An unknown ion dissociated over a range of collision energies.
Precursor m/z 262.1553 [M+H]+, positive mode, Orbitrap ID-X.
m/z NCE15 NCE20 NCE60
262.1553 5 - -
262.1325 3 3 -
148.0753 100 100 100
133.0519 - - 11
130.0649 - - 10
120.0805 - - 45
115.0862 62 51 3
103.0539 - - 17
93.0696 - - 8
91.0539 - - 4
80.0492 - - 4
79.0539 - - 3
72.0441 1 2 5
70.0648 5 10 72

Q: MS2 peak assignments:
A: 148.0753 C9H10NO+, 133.0519 C8H7NO+, 130.0649 C9H8N+, 120.0805 C8H10N+, 115.0862 C5H11N2O+, 70.0648 C4H8N+
Q: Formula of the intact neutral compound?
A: C14H19N3O2
Q: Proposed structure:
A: [nH]1c2c(ccc1=O)C(NC(=O)C1CCCN1)CCC2
